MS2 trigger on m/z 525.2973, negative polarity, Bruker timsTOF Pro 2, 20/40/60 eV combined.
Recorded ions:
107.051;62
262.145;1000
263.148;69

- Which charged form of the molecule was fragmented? [2M-H]-
- Composition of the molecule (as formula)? C15H21NO3
- What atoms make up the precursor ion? C30H41N2O6-
- Which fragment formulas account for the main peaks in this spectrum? 262.145 C15H20NO3-; 107.051 C7H7O-
- Deduced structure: O=C(CC1CCOCC1)NCCc1cccc(O)c1
